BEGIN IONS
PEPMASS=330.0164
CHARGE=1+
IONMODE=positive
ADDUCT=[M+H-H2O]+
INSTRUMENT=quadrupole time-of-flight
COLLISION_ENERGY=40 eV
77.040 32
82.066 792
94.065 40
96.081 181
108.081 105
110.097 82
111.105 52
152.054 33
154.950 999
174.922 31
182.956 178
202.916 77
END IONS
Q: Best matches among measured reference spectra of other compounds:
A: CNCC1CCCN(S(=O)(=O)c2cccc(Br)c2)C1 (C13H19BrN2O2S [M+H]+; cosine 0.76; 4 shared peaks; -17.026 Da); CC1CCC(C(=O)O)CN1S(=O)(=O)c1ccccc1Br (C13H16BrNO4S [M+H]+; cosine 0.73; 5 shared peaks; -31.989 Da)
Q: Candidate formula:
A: C13H18BrNO3S
Q: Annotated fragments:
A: 154.950 C6H4Br+; 110.097 C7H12N+; 108.081 C7H10N+; 96.081 C6H10N+; 82.066 C5H8N+
Q: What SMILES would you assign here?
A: CC(C)(O)CN(C1CC1)S(=O)(=O)c1ccccc1Br
